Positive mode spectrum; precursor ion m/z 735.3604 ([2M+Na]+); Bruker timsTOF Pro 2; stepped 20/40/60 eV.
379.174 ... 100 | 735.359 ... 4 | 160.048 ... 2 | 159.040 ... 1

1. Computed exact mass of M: 356.1848
2. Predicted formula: C19H24N4O3
3. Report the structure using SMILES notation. CC1COCC(CO)(CNC(=O)c2ncccn2)N1Cc1ccccc1
